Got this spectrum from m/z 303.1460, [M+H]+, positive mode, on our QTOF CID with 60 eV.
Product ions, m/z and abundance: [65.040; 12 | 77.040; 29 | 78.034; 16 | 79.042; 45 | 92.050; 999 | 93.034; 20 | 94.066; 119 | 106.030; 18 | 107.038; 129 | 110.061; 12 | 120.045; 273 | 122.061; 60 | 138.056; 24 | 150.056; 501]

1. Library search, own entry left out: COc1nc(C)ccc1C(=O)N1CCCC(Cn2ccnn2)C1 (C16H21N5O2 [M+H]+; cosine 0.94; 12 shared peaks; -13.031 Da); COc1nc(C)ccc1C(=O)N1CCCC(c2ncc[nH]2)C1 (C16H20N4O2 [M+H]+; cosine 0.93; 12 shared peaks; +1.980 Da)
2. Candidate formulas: C8H24ClN6O2P (+0.1 ppm), C12H19FN4O4 (-1.0 ppm), C15H18N4O3 (+2.8 ppm), C13H20F2N4S (+3.5 ppm), C13H15FN8 (-5.5 ppm); 31 CHNOPSFCl formulas within 10 ppm
3. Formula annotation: C15H18N4O3
4. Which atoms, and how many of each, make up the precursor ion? C15H19N4O3+
5. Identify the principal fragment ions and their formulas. 150.056 C8H8NO2+; 122.061 C7H8NO+; 120.045 C7H6NO+; 94.066 C6H8N+; 92.050 C6H6N+
6. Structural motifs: amide, alcohol, methoxy, pyridine, pyrazole
7. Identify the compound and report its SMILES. COc1nc(C)ccc1C(=O)NC1CC(O)C1n1cccn1
